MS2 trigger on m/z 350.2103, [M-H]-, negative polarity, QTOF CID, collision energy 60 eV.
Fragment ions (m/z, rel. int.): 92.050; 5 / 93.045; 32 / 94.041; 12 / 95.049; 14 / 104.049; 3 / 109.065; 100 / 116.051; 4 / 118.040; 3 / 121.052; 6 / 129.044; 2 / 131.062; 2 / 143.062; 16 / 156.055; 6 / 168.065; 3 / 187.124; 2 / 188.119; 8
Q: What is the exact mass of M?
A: 351.2171
Q: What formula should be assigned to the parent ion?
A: C19H24N7-
Q: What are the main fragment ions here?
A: 188.119 C11H14N3-, 156.055 C9H6N3-, 143.062 C9H7N2-, 121.052 C5H5N4-, 109.065 C5H7N3-, 95.049 C4H5N3-, 94.041 C4H4N3-, 93.045 C5H5N2-
Q: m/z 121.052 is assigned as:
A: C5H5N4-
Q: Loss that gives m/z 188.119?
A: C8H10N4
Q: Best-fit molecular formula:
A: C19H25N7
Q: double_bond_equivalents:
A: 11
Q: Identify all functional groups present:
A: tertiary amine; pyridine; pyrazole
Q: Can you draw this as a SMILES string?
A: CCc1nc(CN2Cc3cnn(-c4ccncc4)c3CC(C)(C)C2)n[nH]1
